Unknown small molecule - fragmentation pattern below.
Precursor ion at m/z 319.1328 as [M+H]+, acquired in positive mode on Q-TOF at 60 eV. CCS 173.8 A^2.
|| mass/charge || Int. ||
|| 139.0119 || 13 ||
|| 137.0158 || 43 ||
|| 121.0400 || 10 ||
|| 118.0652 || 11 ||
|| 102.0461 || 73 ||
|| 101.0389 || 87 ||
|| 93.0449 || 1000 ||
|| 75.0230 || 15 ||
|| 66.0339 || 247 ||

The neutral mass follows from [M+H]+ as 319.1328 - 1.0073 = 318.1255 Da.
55 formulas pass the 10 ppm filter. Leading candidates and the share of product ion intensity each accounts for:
C12H20FN4O3P -0.6 ppm, 100%
C11H16F2N6O3 +1.0 ppm, 100%
C16H19ClN4O +2.5 ppm, 99%
C14H15FN6O2 +4.6 ppm, 100%
C11H19FN6O2S -6.0 ppm, 100%
Spectrum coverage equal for C16H19ClN4O and C11H16F2N6O3. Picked C16H19ClN4O, +2.5 ppm, RDBE 9.
Observed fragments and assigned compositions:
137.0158 C8H6Cl+, loss of C8H14N4O
102.0461 C8H6+, loss of C8H14ClN4O
101.0389 C8H5+, loss of C8H15ClN4O
93.0449 C5H5N2+, loss of C11H15ClN2O
66.0339 C4H4N+, loss of C12H16ClN3O
Substructure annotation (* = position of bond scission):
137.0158 *CC(*)c1ccccc1Cl
93.0449 *c1cnc(C)cn1
We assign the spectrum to N-[2-(2-chlorophenyl)-2-(dimethylamino)ethyl]-5-methylpyrazine-2-carboxamide, formula C16H19ClN4O, SMILES Cc1cnc(C(=O)NCC(c2ccccc2Cl)N(C)C)cn1.
